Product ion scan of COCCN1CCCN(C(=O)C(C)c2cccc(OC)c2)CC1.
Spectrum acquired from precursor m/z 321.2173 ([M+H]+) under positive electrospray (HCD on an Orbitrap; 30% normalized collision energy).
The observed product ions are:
58.0651 6 C3H8N+
102.0912 16 C5H12NO+
114.0913 5 C6H12NO+
116.1069 15 C6H14NO+
127.1228 9 C7H15N2+
135.0803 65 C9H11O+
157.1333 5 C8H17N2O+
159.1490 53 C8H19N2O+
220.1332 100 C13H18NO2+
278.1752 17 C16H24NO3+
289.1910 6 C17H25N2O2+
321.2170 28 C18H29N2O3+
